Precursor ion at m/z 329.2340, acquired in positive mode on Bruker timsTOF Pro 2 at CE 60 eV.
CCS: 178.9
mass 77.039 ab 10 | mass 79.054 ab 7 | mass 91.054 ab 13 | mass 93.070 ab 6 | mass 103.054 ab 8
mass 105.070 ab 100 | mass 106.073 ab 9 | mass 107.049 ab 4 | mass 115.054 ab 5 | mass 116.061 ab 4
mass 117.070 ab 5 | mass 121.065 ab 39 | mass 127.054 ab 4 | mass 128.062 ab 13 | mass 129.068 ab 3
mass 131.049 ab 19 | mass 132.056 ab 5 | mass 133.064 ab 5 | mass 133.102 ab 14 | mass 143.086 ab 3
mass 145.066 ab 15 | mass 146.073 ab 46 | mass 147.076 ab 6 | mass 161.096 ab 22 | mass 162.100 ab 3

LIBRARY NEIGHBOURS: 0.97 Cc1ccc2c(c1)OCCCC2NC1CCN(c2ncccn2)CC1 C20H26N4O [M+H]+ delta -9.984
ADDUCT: [M+H]+
FORMULA: C19H28N4O
PRECURSOR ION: C19H29N4O+
DIAGNOSTIC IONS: 91.054 = benzyl/tropylium; 77.039 = phenyl
SMILES: Cc1ccc2c(c1)OCCCC2NCC(c1cnn(C)c1)N(C)C
